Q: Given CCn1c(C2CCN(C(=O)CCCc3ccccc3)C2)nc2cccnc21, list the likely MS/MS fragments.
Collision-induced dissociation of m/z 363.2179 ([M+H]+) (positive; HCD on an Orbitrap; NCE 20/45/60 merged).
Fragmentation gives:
Abundant (>30%): 363.2175 [C22H27N4O+] 217.1449 [C12H17N4+] 188.1181 [C11H14N3+] 91.0539 [C7H7+] | Less abundant (5-30%): 160.0867 [C9H10N3+] 148.0866 [C8H10N3+] 129.0696 [C10H9+] 147.0803 [C10H11O+] 186.1025 [C11H12N3+] 70.0648 [C4H8N+] 44.0493 [C2H6N+] 98.0961 [C6H12N+] | Low abundance (<5%): 158.0710 [C9H8N3+] 120.0553 [C6H6N3+] 345.2077 [C22H25N4+] 174.1022 [C10H12N3+]
